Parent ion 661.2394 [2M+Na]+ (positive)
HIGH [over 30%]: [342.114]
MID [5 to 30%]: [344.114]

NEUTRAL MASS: 319.1242
FORMULA: C17H21NO3S
FRAGMENTS: 342.114 C17H21NNaO3S+
INSTRUMENT: Bruker timsTOF Pro 2
COLLISION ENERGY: 20 eV
CCS: 253.8
